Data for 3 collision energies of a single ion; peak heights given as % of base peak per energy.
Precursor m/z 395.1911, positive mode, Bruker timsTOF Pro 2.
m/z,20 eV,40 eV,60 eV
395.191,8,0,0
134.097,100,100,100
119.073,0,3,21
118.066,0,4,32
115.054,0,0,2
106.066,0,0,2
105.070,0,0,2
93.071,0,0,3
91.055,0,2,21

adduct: [M+H]+
fragments: 134.097 C9H12N+; 119.073 C8H9N+; 118.066 C8H8N+; 91.055 C7H7+
formula: C22H26N4OS
smiles: CN(Cc1csc(CNC(=O)c2ccccc2)n1)Cc1ccccc1N(C)C
